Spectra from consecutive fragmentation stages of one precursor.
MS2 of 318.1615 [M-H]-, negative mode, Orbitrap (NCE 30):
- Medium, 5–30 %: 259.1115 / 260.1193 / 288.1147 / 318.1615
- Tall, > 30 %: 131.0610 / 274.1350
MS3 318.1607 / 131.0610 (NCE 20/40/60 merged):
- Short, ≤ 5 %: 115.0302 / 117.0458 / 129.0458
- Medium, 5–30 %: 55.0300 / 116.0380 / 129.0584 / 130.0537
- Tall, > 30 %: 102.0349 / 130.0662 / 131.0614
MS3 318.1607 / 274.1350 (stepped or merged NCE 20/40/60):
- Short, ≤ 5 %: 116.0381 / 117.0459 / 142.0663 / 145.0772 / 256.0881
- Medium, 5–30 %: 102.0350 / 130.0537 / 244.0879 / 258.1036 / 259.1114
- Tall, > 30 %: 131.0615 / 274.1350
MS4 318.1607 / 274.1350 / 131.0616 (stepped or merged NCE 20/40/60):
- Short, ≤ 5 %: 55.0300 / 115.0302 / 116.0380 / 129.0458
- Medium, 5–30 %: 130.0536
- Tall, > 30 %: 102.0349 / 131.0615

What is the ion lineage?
C20H20N3O-, minus C12H13NO gives C8H7N2-
C20H20N3O-, minus C2H4O gives C18H16N3-, minus C10H9N gives C8H7N2-
{"formula": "C20H21N3O", "smiles": "Cc1[nH]c2ccccc2c1Cc1nc2ccccc2n1CC(C)O"}
